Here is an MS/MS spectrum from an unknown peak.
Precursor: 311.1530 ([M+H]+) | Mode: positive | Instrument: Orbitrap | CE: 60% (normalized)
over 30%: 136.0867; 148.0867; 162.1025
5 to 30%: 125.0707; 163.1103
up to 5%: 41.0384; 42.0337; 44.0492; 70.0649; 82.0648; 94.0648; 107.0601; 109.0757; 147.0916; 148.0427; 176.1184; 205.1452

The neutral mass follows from [M+H]+ as 311.1530 - 1.0073 = 310.1457 Da.
13 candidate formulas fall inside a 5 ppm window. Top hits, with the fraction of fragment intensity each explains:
C11H20F2N4O4 +1.5 ppm, 8%
C14H22N4O2S -2.0 ppm, 100%
C12H16F2N8 -2.8 ppm, 97%
C16H23ClN2O2 +3.0 ppm, 9%
C15H23N2O3P +3.5 ppm, 9%
The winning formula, C14H22N4O2S, shows a -2.0 ppm deviation and RDBE 6.
Fragment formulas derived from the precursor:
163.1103 C9H13N3+, loss of C5H10NO2S
162.1025 C9H12N3+, loss of C5H11NO2S
148.0867 C8H10N3+, loss of C6H13NO2S
136.0867 C7H10N3+, loss of C7H13NO2S
Rough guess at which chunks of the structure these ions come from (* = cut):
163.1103 *C1CN(c2nc(C)cc(C)n2)C1
162.1025 *C1CN(c2nc(C)cc(C)n2)C1
The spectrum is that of N-{[1-(4,6-dimethylpyrimidin-2-yl)azetidin-3-yl]methyl}-N-methylcyclopropanesulfonamide, C14H22N4O2S, SMILES Cc1cc(C)nc(N2CC(CN(C)S(=O)(=O)C3CC3)C2)n1.
